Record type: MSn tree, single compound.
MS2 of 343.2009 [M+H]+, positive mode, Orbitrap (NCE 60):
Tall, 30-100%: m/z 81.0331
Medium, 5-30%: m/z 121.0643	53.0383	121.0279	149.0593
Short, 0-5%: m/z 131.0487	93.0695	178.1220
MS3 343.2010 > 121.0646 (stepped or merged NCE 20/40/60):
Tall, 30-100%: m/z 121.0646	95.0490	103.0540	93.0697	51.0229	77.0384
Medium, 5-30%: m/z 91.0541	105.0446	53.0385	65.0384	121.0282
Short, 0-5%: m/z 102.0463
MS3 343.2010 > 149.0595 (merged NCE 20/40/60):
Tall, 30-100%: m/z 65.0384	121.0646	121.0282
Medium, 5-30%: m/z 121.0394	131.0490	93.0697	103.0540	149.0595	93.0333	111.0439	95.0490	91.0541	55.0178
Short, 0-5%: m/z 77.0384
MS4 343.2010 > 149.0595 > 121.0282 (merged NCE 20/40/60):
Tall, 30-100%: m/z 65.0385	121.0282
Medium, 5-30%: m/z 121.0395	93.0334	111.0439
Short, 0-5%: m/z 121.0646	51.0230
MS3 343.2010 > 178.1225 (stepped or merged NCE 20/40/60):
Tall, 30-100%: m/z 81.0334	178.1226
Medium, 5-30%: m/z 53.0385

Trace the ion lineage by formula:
C20H27N2O3+ -(C12H18N2O2)-> C8H9O+
C20H27N2O3+ -(C11H18N2O)-> C9H9O2+ -(C2H4)-> C7H5O2+
C20H27N2O3+ -(C9H11NO2)-> C11H16NO+
Q: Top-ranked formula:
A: C20H26N2O3
Q: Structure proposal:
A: CCOc1ccccc1C(=O)NCC1CCN(Cc2ccco2)CC1
